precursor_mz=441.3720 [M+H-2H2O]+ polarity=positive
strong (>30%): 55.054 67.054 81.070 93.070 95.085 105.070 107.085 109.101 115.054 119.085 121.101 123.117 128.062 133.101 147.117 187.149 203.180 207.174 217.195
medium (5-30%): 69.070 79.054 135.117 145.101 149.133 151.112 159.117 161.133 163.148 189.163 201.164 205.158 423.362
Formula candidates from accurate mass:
C28H54F2OS (-1.0 ppm), C30H52O4 (-1.5 ppm), C27H53FO5 (-3.9 ppm), C31H48N4 (-4.3 ppm); 12 CHNOPSFCl formulas within 5 ppm
Molecular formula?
C30H52O4
Neutral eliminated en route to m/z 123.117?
C21H34O2
Chemical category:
Prenol lipids / Triterpenoids
Biosynthesis-based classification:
Terpenoids; Triterpenoids
Structure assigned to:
Protopanaxatriol
Annotation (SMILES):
CC(C)=CCCC(C)(O)C1CCC2(C)C1C(O)CC1C3(C)CCC(O)C(C)(C)C3C(O)CC12C
MS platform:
Orbitrap ID-X, MSn scans merged into one pseudo-MS2
Which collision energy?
stepped or merged NCE 20/30/40/60
